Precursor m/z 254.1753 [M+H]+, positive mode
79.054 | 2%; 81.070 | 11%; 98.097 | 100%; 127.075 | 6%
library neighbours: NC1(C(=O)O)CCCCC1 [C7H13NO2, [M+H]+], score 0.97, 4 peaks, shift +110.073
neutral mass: 253.1678
formula: C14H23NO3
precursor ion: C14H24NO3+
fragments: 127.075 C7H11O2+; 98.097 C6H12N+; 81.070 C6H9+
name: ethyl 1-cyclobutaneamidocyclohexane-1-carboxylate
smiles: CCOC(=O)C1(NC(=O)C2CCC2)CCCCC1
instrument: Bruker timsTOF Pro 2
collision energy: 40 eV
ccs: 157.2
